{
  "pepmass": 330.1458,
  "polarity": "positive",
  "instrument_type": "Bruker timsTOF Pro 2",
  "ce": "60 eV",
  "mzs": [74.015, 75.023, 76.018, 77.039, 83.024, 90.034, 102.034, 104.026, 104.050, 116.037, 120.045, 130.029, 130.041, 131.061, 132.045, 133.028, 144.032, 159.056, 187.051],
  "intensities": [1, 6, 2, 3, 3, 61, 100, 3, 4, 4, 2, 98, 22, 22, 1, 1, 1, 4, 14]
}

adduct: [M+H]+
formula: C17H19N3O4
smiles: Cc1noc(-c2ccccc2C(=O)NCC2OC(=O)CC2(C)C)n1
